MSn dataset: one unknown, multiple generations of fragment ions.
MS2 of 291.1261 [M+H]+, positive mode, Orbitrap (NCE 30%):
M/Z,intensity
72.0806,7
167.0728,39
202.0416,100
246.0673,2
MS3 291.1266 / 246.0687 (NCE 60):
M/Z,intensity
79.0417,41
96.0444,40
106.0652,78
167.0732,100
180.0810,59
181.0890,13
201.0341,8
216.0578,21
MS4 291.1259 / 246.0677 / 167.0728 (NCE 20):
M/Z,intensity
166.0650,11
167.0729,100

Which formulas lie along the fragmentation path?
C16H20ClN2O+, minus C2H7N gives C14H13ClNO+, minus C2H4ClO gives C12H9N+
FORMULA: C16H19ClN2O
CLASS: Benzene and substituted derivatives / Benzylethers
NAME: carbinoxamine
SMILES: CN(C)CCOC(c1ccc(Cl)cc1)c1ccccn1
